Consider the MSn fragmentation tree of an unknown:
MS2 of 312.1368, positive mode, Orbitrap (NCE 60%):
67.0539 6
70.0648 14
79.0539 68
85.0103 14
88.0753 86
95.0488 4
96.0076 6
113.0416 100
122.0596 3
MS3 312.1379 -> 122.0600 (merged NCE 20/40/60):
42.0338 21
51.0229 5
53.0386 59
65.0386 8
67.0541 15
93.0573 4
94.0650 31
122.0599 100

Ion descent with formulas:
C14H22N3O3S+ -(C7H14N2O2S)-> C7H8NO+
{"adduct": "[M+H]+", "formula": "C14H21N3O3S", "smiles": "O=C(NCC1(N2CCOCC2)CCSCC1)c1ccno1"}
